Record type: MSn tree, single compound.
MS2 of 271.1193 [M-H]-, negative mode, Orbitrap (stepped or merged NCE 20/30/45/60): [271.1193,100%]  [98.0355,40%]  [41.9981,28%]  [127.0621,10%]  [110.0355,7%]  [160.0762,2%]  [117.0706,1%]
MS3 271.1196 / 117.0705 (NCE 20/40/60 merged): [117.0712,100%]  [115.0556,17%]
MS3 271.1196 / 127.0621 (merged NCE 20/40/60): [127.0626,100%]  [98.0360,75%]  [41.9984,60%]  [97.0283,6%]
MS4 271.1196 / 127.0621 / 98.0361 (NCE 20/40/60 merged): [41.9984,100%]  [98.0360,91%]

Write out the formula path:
C14H15N4O2-, minus C5H6N4O2 gives C9H9-
C14H15N4O2-, minus C10H8O gives C4H7N4O-, minus CH3N gives C3H4N3O-
Which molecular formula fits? C14H16N4O2
What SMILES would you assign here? O=C(NCCc1n[nH]c(=O)[nH]1)C1CC1c1ccccc1
